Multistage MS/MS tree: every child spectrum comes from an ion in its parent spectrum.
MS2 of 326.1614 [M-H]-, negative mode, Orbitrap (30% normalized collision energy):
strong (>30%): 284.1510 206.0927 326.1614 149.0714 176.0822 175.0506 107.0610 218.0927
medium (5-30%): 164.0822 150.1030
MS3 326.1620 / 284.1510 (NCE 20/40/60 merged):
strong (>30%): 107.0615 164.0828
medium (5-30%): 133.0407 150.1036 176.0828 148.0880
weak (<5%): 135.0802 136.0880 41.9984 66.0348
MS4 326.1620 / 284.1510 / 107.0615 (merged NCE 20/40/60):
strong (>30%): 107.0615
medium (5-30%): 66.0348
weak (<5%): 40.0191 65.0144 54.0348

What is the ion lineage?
C17H20N5O2-, minus C2H2O gives C15H18N5O-, minus C9H11N3O gives C6H7N2-
Q: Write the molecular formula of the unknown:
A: C17H21N5O2
Q: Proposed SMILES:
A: CC(=O)Nc1cccc(NC(=O)CN2Cc3cn[nH]c3C(C)C2)c1
